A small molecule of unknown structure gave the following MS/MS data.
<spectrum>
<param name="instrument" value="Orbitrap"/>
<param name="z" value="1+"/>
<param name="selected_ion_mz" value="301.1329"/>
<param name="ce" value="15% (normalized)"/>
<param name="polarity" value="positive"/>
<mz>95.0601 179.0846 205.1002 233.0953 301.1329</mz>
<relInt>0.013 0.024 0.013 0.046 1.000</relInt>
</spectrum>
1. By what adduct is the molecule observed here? [M+H]+
2. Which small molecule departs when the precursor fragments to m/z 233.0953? C3H4N2
3. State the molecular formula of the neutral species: C12H20N4O3S
4. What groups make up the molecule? amide; sulfonamide; pyrazole
5. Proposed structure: CC(C(=O)N1CCCN(S(C)(=O)=O)CC1)n1cccn1
